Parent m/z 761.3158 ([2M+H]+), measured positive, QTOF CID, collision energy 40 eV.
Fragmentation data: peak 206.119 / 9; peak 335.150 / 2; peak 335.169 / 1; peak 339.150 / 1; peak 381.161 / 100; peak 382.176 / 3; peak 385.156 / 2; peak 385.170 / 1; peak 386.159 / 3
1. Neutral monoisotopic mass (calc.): 380.1536
2. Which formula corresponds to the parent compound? C22H21FN2O3
3. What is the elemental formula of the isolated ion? C44H43F2N4O6+
4. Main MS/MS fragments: 381.161 C22H22FN2O3+
5. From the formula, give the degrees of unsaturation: 13
6. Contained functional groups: carboxylic acid, amide, benzene ring, indole, piperidine, aryl fluoride
7. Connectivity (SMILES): O=C(Cc1c[nH]c2ccc(F)cc12)N1CCC(C(=O)O)(c2ccccc2)CC1
8. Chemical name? 1-[2-(5-fluoro-1H-indol-3-yl)acetyl]-4-phenylpiperidine-4-carboxylic acid
